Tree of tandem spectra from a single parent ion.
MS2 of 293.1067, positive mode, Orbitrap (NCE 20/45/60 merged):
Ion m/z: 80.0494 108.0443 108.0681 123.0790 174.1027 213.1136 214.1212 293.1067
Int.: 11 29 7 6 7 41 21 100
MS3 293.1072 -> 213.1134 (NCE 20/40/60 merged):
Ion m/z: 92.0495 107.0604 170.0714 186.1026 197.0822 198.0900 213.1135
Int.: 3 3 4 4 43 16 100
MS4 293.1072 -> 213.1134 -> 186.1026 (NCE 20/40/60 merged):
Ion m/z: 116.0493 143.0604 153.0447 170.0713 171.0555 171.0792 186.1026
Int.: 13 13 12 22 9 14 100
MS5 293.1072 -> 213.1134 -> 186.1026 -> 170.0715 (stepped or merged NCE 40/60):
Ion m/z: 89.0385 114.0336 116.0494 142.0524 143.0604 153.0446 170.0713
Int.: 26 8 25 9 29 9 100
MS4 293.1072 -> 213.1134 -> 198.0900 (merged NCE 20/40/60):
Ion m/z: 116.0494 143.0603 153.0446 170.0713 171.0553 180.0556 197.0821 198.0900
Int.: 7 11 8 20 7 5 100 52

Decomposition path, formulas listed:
C13H17N4O2S+ -(CH4O2S)-> C12H13N4+ -(CHN)-> C11H12N3+ -(CH4)-> C10H8N3+
C13H17N4O2S+ -(CH4O2S)-> C12H13N4+ -(CH3)-> C11H10N4+
{"adduct": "[M+H]+", "formula": "C13H16N4O2S", "smiles": "CCc1cc(NCc2ccc(S(C)(=O)=O)nc2)ncn1"}
